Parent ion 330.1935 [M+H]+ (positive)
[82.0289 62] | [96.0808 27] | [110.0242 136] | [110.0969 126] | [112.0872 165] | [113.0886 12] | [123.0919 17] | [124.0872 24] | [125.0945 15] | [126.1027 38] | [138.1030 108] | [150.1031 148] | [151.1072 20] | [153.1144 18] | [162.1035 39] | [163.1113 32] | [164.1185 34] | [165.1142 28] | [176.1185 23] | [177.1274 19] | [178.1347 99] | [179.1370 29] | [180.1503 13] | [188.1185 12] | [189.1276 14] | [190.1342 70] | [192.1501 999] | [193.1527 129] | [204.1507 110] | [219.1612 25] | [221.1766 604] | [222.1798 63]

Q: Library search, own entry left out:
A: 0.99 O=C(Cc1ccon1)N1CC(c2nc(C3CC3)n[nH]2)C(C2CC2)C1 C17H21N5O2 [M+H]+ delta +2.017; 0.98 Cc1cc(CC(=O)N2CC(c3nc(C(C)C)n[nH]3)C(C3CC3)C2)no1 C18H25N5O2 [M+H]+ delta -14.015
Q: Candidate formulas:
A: C17H23N5O2 (+3.2 ppm), C12H24ClN9 (+5.8 ppm), C12H21F2N9 (-7.8 ppm), C22H23N3 (-9.0 ppm); 25 CHNOPSFCl formulas within 10 ppm
Q: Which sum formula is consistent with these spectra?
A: C17H23N5O2
Q: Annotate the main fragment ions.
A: 221.1766 C12H21N4+, 192.1501 C11H18N3+, 150.1031 C8H12N3+, 112.0872 C5H10N3+, 110.0242 C5H4NO2+
Q: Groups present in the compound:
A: amide; pyrrolidine
Q: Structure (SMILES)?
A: CC(C)c1n[nH]c(C2CN(C(=O)Cc3ccon3)CC2C2CC2)n1
Q: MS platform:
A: Bruker timsTOF Pro 2
Q: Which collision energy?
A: 40 eV
Q: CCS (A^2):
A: 174.1
